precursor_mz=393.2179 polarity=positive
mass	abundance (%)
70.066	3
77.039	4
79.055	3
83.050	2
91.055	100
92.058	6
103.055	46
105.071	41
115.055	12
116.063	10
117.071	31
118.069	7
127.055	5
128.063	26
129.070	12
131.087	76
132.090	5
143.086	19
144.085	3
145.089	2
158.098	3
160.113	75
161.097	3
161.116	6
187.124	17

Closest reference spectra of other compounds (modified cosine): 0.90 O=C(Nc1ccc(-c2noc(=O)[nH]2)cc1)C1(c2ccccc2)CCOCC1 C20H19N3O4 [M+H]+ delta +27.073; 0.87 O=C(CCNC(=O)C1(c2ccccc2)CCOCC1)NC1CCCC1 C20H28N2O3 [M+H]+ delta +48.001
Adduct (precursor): [M+H]+
Candidate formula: C24H28N2O3
Annotated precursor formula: C24H29N2O3+
Formula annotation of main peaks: 160.113 C11H14N+, 143.086 C11H11+, 131.087 C10H11+, 128.063 C10H8+, 117.071 C9H9+, 105.071 C8H9+, 103.055 C8H7+, 91.055 C7H7+
What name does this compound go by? N-[1-(4-methylphenyl)-2-oxopiperidin-3-yl]-4-phenyloxane-4-carboxamide
Predicted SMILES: Cc1ccc(N2CCCC(NC(=O)C3(c4ccccc4)CCOCC3)C2=O)cc1
Instrument: Bruker timsTOF Pro 2
Energy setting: 60 eV
CCS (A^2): 199.2
